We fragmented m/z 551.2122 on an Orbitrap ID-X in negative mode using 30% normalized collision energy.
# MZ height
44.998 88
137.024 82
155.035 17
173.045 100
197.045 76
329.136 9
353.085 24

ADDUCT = [M+HCOO]-
FORMULA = C26H34O10
FRAGMENTS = 44.998 CHO2-
CLASS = Phenylpropanoids and polyketides / 2-arylbenzofuran flavonoids
NP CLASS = Shikimates and Phenylpropanoids; Lignans; Neolignans
GROUPS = alcohol; methoxy; glycoside; benzene ring
SMILES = COc1cc(C2Oc3c(OC)cc(CCCO)cc3C2CO)ccc1OC1OC(C)C(O)C(O)C1O
NAME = Icariside E4
